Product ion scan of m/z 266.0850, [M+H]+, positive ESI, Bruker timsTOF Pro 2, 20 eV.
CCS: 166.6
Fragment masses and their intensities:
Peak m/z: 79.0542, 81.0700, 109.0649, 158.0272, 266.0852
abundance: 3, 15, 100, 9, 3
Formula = C13H15NO3S
Smiles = COC(=O)c1csc(NC(=O)C2C3CCCC32)c1
Name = methyl 5-{bicyclo[3.1.0]hexane-6-amido}thiophene-3-carboxylate
